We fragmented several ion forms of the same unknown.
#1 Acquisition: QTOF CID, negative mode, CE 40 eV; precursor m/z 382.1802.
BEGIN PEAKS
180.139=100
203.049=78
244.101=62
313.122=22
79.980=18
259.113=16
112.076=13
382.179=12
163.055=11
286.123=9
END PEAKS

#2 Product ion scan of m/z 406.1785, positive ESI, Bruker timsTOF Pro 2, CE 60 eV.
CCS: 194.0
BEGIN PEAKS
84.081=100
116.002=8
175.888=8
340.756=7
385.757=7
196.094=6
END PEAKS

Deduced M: 383.1875 from 382.1802 as [M-H]-; 383.1893 from 406.1785 as [M+Na]+.
Question: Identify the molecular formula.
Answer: C18H29N3O4S
Question: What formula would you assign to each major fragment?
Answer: from the [M-H]- precursor, 313.122 C14H21N2O4S-, 244.101 C11H18NO3S-, 203.049 C7H11N2O3S-, 180.139 C11H18NO-, 79.980 H2NO2S-
Question: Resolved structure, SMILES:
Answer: CC(C)c1cc(CNS(=O)(=O)C2CCCN(C(=O)C3CCCC3)C2)on1
